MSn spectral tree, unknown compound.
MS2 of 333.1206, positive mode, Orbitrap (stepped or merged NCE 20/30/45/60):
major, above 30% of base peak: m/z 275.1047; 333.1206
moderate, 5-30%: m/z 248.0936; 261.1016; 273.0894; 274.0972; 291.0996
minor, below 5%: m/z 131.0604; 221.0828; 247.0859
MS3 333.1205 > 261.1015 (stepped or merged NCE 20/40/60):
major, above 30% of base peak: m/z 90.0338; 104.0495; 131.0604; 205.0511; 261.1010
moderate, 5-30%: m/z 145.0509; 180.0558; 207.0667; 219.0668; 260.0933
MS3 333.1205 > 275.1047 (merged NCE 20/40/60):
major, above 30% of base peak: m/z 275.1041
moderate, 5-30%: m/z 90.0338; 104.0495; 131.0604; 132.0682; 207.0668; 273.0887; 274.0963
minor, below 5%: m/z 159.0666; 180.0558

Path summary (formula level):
C16H13N8O+ -(CH2N2O)-> C15H11N6+
Adduct: [M+H]+
Formula: C16H12N8O
Smiles: Cc1nc2ccc(-n3c(-c4nonc4N)nc4cnccc43)cc2[nH]1
